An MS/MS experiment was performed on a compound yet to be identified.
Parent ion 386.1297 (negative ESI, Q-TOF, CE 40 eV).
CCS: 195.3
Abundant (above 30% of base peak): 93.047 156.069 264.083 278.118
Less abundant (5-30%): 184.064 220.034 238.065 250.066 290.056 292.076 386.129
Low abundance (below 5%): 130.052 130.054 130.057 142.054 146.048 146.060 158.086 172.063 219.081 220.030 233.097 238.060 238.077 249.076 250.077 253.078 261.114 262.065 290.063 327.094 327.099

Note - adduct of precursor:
[M-H]-
Q: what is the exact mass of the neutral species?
387.1365
Precursor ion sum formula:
C18H20N5O3S-
Fragment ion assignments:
292.076 C13H14N3O3S-, 264.083 C12H14N3O2S-, 250.066 C11H12N3O2S-, 238.065 C10H12N3O2S-, 93.047 C5H5N2-
m/z 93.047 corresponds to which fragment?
C5H5N2-
What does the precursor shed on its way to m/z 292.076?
C5H6N2
Suggest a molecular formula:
C18H21N5O3S
RDBE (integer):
11
Detected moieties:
amide; sulfonamide; benzene ring; pyridine; imidazole
Output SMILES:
c1(CCC(=O)Nc2cccnc2)nc2cc(S(=O)(=O)N(C)C)ccc2n1C
